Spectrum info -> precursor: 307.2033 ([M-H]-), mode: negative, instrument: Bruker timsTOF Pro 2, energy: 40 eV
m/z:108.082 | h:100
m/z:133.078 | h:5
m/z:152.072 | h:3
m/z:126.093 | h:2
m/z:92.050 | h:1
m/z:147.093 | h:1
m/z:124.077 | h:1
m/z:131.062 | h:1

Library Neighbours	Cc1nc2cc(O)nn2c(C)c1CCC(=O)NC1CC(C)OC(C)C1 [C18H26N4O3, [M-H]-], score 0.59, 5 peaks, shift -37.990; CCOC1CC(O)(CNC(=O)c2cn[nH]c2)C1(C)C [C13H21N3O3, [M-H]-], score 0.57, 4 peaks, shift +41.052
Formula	C17H28N2O3
Fragments	133.078 C8H9N2-, 108.082 C7H10N-
Groups	amide; alcohol
Smiles	CCOC1CC(O)(CNC(=O)c2cc[nH]c2C(C)C)C1(C)C
Name	N-[(3-ethoxy-1-hydroxy-2,2-dimethylcyclobutyl)methyl]-2-(propan-2-yl)-1H-pyrrole-3-carboxamide
